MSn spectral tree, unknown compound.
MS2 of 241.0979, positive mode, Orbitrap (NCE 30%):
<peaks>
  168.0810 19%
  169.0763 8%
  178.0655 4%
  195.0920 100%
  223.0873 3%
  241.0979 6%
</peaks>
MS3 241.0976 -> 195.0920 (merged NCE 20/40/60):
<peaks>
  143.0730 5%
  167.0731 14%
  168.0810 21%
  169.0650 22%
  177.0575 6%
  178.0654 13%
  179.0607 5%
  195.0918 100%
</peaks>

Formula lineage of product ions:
C14H13N2O2+ -(CH2O2)-> C13H11N2+
Question: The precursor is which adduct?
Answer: [M+H]+
Question: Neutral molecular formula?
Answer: C14H12N2O2
Question: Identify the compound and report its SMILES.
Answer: c1(C=Cc2ccc(N)cc2)cccc(C(=O)O)n1
